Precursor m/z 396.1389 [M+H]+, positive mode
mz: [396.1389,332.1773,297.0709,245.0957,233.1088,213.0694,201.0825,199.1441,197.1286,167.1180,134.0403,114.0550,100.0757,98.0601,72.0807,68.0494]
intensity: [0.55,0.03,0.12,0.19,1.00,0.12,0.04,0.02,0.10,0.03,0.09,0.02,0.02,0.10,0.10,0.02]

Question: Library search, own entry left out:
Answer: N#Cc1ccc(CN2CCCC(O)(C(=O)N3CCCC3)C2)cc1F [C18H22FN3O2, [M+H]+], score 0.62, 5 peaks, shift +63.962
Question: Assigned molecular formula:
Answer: C18H22FN3O4S
Question: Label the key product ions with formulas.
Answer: 297.0709 C13H14FN2O3S+, 245.0957 C10H17N2O3S+, 213.0694 C9H13N2O2S+
Question: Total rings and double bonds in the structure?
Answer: 9
Question: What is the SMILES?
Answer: COC1CC(C(=O)N2CCCC2)N(S(=O)(=O)Cc2cc(C#N)ccc2F)C1
Question: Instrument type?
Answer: Orbitrap ID-X
Question: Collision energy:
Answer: NCE 20%
